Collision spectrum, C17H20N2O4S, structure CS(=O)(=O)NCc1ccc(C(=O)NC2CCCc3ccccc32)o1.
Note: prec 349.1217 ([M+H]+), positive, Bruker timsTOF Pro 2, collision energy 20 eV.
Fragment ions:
112.040 [73] <C5H6NO2+> | 131.086 [999] <C10H11+> | 202.018 [445] <C7H8NO4S+> | 204.015 [27] | 219.044 [695] |
221.041 [47] | 349.122 [41] <C17H21N2O4S+>
CCS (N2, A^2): 177.4
